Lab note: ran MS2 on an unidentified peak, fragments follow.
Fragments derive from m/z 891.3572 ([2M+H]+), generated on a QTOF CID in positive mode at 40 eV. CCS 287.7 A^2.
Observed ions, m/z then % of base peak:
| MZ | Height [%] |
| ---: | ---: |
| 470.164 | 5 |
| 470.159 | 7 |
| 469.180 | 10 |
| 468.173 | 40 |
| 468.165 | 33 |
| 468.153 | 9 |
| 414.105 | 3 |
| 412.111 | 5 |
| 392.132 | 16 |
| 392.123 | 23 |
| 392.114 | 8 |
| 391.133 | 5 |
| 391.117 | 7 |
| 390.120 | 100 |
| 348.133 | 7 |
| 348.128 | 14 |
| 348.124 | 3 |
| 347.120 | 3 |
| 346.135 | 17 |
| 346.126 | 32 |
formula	C23H28ClN3O4
groups	amide, carbamate, benzene ring, pyrrolidine, aryl chloride
smiles	CC(C)(C)OC(=O)NC1CCCC2CN(C(=O)c3ncoc3-c3ccccc3Cl)CC21
